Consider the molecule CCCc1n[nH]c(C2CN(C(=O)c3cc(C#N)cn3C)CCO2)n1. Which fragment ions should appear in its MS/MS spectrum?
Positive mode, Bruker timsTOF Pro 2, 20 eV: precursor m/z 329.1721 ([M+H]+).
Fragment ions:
1) 72.0447	0.03
2) 133.0401	0.18
3) 154.0981	0.04
4) 176.0828	0.09
5) 177.0663	0.04
6) 179.1294	0.02
7) 218.0932	0.04
8) 223.1197	0.41
9) 240.1243	0.04
10) 242.1405	0.05
11) 256.1197	0.05
12) 258.1355	0.17
13) 329.1728	1.00
Collision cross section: 182.5
